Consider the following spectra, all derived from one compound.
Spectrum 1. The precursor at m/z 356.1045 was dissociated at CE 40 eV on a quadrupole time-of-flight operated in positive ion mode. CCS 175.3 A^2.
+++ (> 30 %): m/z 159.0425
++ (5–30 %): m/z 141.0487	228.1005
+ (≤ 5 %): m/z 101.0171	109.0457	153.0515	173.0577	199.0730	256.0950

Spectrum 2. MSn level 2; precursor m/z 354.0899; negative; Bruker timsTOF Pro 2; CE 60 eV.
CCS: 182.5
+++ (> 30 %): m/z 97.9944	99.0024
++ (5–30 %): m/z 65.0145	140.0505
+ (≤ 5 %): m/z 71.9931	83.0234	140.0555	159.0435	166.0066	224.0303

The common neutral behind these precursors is 355.0972 from 356.1045 as [M+H]+, 355.0972 from 354.0899 as [M-H]-.
1. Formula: C16H16F3N3OS
2. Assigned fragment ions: from the [M-H]- precursor, 99.0024 C3H3N2S-; 97.9944 C3H2N2S-
3. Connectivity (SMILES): O=C(CN(Cc1ccc(C(F)(F)F)cc1)C1CC1)Nc1nccs1
